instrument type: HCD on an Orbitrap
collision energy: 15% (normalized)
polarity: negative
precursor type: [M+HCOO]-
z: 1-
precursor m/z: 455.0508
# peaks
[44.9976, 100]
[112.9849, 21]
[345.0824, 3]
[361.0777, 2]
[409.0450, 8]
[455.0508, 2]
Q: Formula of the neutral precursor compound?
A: C18H19ClN2O3S2
Q: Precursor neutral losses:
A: CH2O2 (formic acid from the adduct) to 409.0450
Q: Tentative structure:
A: O=C1CN(CCc2cccs2)C2CS(=O)(=O)CC2N1c1ccc(Cl)cc1
